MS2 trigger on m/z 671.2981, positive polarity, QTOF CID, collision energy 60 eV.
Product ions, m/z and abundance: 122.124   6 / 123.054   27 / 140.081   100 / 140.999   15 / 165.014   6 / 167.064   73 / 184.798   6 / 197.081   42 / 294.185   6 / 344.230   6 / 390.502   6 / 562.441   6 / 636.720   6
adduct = [2M+H]+
formula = C17H19F2N3O2
fragments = 140.081 C6H10N3O+; 123.054 C6H7N2O+
smiles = Cc1cc(CC(=O)NC2(c3ccc(F)cc3F)CCOCC2)n[nH]1
